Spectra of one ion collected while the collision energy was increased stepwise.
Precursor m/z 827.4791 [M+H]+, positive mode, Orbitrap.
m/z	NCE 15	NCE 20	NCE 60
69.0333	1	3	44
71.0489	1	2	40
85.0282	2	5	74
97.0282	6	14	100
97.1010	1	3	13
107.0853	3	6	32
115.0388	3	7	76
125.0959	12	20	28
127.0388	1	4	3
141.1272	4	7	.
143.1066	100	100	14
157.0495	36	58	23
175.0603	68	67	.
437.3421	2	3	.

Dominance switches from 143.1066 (C8H15O2+) to 97.0282 (C5H5O2+) across the collision energy range.
Fragmentation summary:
175.0603 C7H11O5+, 157.0495 C7H9O4+, 143.1066 C8H15O2+, 125.0959 C8H13O+, 115.0388 C5H7O3+, 107.0853 C8H11+, 97.1010 C7H13+, 97.0282 C5H5O2+
Which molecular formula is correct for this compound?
C43H70O15
Report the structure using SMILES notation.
CC(=O)OC1C(OC2CCC34CC35CCC3(C)C(C6(C)CCC(C(C)(C)O)O6)C(O)CC3(C)C5CC(OC3OC(CO)C(O)C(O)C3O)C4C2(C)C)OCC(O)C1O
What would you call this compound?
Astragaloside II
Biological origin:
Astragalus mongholicus, Astragalus membranaceus, Astragalus oleifolius and 16 more
